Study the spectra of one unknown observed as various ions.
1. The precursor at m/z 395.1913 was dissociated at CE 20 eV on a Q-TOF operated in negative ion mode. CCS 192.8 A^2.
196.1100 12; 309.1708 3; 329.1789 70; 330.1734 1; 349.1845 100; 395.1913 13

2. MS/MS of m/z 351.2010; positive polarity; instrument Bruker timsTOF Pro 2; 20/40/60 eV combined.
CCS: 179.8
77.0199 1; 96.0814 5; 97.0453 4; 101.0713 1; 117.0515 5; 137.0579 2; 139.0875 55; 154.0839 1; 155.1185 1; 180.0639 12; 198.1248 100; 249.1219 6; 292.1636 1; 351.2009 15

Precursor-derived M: 350.1931 from 395.1913 as [M+HCOO]-, 350.1937 from 351.2010 as [M+H]+.
formula	C15H25F3N4O2
fragments	from the [M+H]+ precursor, 249.1219 C11H16F3N2O+, 198.1248 C9H16N3O2+, 180.0639 C7H9F3NO+, 117.0515 C6H7F2+, 96.0814 C6H10N+
smiles	CNC(=O)CN1CCC(NC(=O)N2CCCC(C(F)(F)F)C2)CC1
